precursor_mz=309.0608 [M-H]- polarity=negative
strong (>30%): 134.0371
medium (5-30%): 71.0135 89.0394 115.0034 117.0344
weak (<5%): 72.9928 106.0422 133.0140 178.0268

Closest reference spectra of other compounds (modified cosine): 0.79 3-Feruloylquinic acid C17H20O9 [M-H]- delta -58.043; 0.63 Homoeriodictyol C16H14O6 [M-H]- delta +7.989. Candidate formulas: C8H15FN6O2S2 (-0.4 ppm), C11H6N10O2 (+1.8 ppm), C15H15FO4S (+1.8 ppm), C14H14O8 (-2.6 ppm), C10H19ClN4OS2 (-2.6 ppm); 31 CHNOPSFCl formulas within 5 ppm. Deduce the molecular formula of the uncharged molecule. C14H14O8. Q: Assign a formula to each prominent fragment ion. 134.0371 C8H6O2-; 115.0034 C4H3O4-; 71.0135 C3H3O2-. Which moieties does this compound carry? carboxylic acid, ester, phenol, methoxy, benzene ring. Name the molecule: feruloyl malate. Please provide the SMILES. COc1cc(C=CC(=O)OC(CC(=O)O)C(=O)O)ccc1O. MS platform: Orbitrap ID-X. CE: NCE 60.
